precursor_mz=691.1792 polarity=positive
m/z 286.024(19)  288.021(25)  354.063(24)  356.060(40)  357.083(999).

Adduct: [2M+Na]+
Formula: C14H14F4N2O3
Fragments: 357.083 C14H14F4N2NaO3+
Instrument: Bruker timsTOF Pro 2
Collision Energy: 20/40/60 eV combined
Ccs: 236.5
